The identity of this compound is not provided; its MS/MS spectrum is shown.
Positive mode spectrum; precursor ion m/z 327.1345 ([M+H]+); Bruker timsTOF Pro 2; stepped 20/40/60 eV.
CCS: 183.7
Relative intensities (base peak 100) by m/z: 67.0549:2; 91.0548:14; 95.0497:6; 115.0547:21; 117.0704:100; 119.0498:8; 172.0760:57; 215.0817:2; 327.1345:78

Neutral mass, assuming [M+H]+: 327.1345 - 1.0073 = 326.1272 Da.
Against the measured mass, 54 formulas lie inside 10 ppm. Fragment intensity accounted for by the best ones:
C11H18N8O2S -0.4 ppm, 100%
C18H18N2O4 +1.7 ppm, 100%
C13H19ClN6O2 +4.4 ppm, 100%
Coverage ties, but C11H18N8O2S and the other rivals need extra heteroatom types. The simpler C18H18N2O4 is right (+1.7 ppm; RDBE 11).
Fragments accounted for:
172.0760 C11H10NO+, loss of C7H9NO3
95.0497 C6H7O+, loss of C12H12N2O3
91.0548 C7H7+, loss of C11H12N2O4
Portions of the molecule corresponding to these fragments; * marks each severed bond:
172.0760 *Cc1ncc(-c2ccc(C)cc2)o1
95.0497 *C(=O)C1(*)CCCC1
91.0548 *c1ccc(C)cc1
Answer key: 3-{[5-(4-methylphenyl)-1,3-oxazol-2-yl]methyl}-1-oxa-3-azaspiro[4.4]nonane-2,4-dione (C18H18N2O4); SMILES Cc1ccc(-c2cnc(CN3C(=O)OC4(CCCC4)C3=O)o2)cc1
